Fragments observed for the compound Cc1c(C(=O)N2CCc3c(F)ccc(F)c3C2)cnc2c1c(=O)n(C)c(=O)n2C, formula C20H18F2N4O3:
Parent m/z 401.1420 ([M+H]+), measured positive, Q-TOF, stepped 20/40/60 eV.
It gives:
large [> 30 %] | 232.072 [C11H10N3O3+]	401.142 [C20H19F2N4O3+]
medium [5–30 %] | 92.050	119.061	120.045	133.045 [C9H6F+]	147.056	153.051 [C9H7F2+]	175.051 [C9H7N2O2+]	178.047 [C10H6F2N+]	196.057 [C10H8F2NO+]	204.077 [C10H10N3O2+]
